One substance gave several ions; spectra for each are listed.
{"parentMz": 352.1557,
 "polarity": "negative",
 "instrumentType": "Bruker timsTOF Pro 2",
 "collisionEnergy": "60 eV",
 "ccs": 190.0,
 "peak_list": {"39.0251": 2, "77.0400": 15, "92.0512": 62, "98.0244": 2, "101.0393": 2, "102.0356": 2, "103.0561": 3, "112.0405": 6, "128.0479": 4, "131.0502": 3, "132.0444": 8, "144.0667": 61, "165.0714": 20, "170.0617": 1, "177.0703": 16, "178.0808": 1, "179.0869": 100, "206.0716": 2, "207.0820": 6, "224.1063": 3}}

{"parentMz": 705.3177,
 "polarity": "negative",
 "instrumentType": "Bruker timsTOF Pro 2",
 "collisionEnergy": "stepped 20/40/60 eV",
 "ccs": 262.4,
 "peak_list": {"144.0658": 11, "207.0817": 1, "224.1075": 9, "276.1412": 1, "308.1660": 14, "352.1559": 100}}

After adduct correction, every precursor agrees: 353.1630 from 352.1557 as [M-H]-, 353.1625 from 705.3177 as [2M-H]-.
Determine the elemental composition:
C21H23NO4
Main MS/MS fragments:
from the [2M-H]- precursor, 352.1559 C21H22NO4-; 308.1660 C20H22NO2-; 224.1075 C15H14NO-; 144.0658 C6H10NO3-
What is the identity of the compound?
1-(3,3-diphenylpropanoyl)-3-methoxypyrrolidine-3-carboxylic acid
Structure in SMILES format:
COC1(C(=O)O)CCN(C(=O)CC(c2ccccc2)c2ccccc2)C1
